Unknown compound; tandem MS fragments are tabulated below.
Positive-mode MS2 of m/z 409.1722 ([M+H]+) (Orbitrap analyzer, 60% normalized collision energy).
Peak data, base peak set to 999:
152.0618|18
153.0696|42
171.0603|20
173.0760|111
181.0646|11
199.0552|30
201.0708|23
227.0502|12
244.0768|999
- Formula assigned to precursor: C24H23F2N2O2+
- Give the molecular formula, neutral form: C24H22F2N2O2
- In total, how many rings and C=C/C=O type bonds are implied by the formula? 14
- Which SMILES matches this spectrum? NC(=O)c1ccc(Oc2ccc(CN3CCCC3c3cccc(F)c3)cc2)c(F)c1
